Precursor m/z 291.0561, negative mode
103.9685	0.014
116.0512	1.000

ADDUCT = [M-H]-
FORMULA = C12H12N4O3S
FRAGMENTS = 116.0512 C8H6N-
SMILES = CCc1nc(NS(=O)(=O)Cc2ccc(C#N)cc2)no1
NAME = 1-(4-cyanophenyl)-N-(5-ethyl-1,2,4-oxadiazol-3-yl)methanesulfonamide
INSTRUMENT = Bruker timsTOF Pro 2
COLLISION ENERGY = 40 eV
CCS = 166.5
